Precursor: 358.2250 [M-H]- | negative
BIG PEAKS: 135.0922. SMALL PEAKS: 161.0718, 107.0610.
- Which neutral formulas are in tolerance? C19H29N5O2 (+0.4 ppm), C19H37NOS2 (+1.7 ppm), C14H32F3N5S (-2.2 ppm); 12 CHNOPSFCl formulas within 5 ppm
- MolecularFormula: C19H29N5O2
- What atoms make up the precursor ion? C19H28N5O2-
- Fragment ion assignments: 135.0922 C8H11N2-; 107.0610 C6H7N2-
- Proposed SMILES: O=C(Cc1n[nH]c2c1CCCC2)NC1CCCN(C(=O)N2CCCC2)C1
- MS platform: Orbitrap ID-X
- Energy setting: 45% (normalized)
